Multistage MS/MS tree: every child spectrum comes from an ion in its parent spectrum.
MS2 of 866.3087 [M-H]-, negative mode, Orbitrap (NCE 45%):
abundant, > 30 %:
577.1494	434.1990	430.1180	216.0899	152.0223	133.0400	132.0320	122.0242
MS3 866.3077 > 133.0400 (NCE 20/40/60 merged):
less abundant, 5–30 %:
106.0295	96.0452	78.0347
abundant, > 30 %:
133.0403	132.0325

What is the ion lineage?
C45H49ClN7O7S- -(C38H44ClN5O6S)-> C7H5N2O-
{"formula": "C45H50ClN7O7S", "class": "Piperazines", "name": "Venetoclax", "smiles": "CC1(C)CCC(CN2CCN(c3ccc(C(=O)NS(=O)(=O)c4ccc(NCC5CCOCC5)c([N+](=O)[O-])c4)c(Oc4cnc5[nH]ccc5c4)c3)CC2)=C(c2ccc(Cl)cc2)C1"}
